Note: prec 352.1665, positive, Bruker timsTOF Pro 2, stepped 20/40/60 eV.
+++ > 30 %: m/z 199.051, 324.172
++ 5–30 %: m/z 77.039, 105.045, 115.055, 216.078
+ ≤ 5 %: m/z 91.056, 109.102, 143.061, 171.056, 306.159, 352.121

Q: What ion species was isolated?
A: [M+H-NH3]+
Q: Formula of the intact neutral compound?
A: C20H24N4O3
Q: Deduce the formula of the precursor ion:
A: C20H22N3O3+
Q: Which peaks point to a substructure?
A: 77.039 = phenyl
Q: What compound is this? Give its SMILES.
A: CC1(C)CCC(NC(=O)c2ccc(=O)n(-c3ccccc3)n2)(C(N)=O)CC1
